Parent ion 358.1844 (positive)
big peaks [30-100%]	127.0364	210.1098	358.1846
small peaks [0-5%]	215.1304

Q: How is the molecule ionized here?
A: [M+H]+
Q: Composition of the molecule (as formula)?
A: C19H21F2N5
Q: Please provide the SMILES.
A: Fc1cc(CN2CCC(Nc3nnc(C)c(C)c3C#N)CC2)ccc1F
Q: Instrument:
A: Bruker timsTOF Pro 2
Q: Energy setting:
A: stepped 20/40/60 eV
Q: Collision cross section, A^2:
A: 184.2
